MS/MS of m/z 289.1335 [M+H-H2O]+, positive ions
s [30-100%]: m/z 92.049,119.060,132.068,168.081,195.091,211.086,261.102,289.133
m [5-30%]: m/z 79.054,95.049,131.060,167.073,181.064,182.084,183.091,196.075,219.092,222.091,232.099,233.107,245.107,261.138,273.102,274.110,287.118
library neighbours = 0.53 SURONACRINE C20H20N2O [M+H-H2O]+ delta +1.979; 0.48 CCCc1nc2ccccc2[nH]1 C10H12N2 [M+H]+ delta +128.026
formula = C19H18N2O2
smiles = Nc1ccccc1NC1=C2C(=O)c3ccccc3OC2CCC1
instrument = Orbitrap ID-X
collision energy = NCE 60
